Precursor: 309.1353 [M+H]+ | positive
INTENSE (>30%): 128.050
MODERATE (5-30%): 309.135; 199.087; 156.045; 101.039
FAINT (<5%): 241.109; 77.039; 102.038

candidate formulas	C17H16N4O2 (+2.3 ppm), C12H22FN2O4P (-6.8 ppm), C13H22ClFN2O3 (-7.4 ppm), C14H26ClO3P (-9.0 ppm), C11H21ClN4O4 (+9.4 ppm); 36 CHNOPSFCl formulas within 10 ppm
formula	C17H16N4O2
fragments	199.087 C12H11N2O+, 156.045 C10H6NO+, 128.050 C9H6N+
name	N-[(5-cyclopropyl-1,2,4-oxadiazol-3-yl)methyl]-N-methylquinoline-2-carboxamide
smiles	CN(Cc1noc(C2CC2)n1)C(=O)c1ccc2ccccc2n1
instrument	Bruker timsTOF Pro 2
collision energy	20/40/60 eV combined
ccs	170.5
